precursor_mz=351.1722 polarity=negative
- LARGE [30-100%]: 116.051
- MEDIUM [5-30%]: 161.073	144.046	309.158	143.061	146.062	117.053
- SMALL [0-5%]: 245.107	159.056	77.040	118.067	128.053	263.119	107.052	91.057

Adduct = [M-H]-
Formula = C21H24N2O3
Smiles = CCOCc1ccccc1CNC(=O)C1Cc2ccccc2N1C(C)=O
Instrument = Bruker timsTOF Pro 2
Collision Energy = 40 eV
Ccs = 185.7
